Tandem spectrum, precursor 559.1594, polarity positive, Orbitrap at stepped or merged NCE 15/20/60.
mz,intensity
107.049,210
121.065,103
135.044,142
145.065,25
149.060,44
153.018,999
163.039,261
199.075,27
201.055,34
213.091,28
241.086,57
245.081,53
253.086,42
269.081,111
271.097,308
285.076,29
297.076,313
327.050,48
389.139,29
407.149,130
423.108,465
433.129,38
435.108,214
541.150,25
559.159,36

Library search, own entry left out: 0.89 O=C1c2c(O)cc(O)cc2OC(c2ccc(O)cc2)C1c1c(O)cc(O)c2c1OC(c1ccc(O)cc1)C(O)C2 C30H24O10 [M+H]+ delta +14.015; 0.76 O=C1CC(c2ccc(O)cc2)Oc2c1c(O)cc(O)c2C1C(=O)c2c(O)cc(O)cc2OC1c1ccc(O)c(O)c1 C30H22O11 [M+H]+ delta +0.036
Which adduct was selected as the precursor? [M+H]+
Which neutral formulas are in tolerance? C18H33F2O15P (-0.7 ppm), C31H26O10 (-0.8 ppm), C16H25ClF2N10O8 (+1.4 ppm), C26H26ClF2N6O2P (+1.8 ppm), C20H28ClFN10O2S2 (+1.9 ppm); 348 CHNOPSFCl formulas within 5 ppm
Chemical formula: C31H26O10
Key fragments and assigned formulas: 423.108 C23H19O8+; 297.076 C17H13O5+; 153.018 C7H5O4+
What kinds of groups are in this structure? ketone, phenol, alcohol, methoxy, benzene ring
Proposed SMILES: COc1ccc(C2Oc3cc(O)cc(O)c3C(=O)C2c2c(O)cc3c(c2O)CC(O)C(c2ccc(O)cc2)O3)cc1
